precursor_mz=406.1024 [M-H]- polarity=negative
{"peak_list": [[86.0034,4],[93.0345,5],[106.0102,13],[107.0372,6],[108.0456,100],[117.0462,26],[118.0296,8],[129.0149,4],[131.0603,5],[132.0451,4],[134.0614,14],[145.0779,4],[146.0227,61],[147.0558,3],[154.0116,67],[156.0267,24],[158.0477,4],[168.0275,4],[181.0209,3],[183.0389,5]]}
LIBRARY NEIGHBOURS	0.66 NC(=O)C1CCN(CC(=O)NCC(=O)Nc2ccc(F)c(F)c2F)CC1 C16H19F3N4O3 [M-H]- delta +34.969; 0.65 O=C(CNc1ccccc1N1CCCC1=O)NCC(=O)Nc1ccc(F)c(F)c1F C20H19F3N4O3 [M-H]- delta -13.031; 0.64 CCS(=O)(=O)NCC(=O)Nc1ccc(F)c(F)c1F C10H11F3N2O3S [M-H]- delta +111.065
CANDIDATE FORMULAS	C10H27ClN7O2PS2 (+0.7 ppm), C19H16F3N3O4 (+0.9 ppm), C13H19ClFN7O5 (-5.8 ppm), C17H24ClF2N3S2 (+7.0 ppm), C20H22ClNO6 (-9.6 ppm); 176 CHNOPSFCl formulas within 10 ppm
FORMULA	C19H16F3N3O4
SMILES	CC(=O)N1CC(C(=O)NCC(=O)Nc2ccc(F)c(F)c2F)Oc2ccccc21
NAME	2-[(4-acetyl-3,4-dihydro-2H-1,4-benzoxazin-2-yl)formamido]-N-(2,3,4-trifluorophenyl)acetamide
INSTRUMENT	Bruker timsTOF Pro 2
COLLISION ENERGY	60 eV
CCS	190.1
